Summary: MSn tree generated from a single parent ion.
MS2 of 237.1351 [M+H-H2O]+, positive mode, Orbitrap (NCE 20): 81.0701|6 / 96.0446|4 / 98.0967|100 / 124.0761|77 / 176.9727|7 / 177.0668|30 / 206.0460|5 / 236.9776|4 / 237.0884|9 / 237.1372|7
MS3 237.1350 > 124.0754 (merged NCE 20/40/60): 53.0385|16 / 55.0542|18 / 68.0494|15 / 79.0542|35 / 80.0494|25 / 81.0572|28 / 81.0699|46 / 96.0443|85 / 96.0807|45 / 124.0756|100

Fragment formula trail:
C11H17N4O2+ -(C4H7N3O)-> C7H10NO+
Elemental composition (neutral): C11H18N4O3
Output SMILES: Cc1nc(CNC(=O)N2CCCC(C)(O)C2)no1
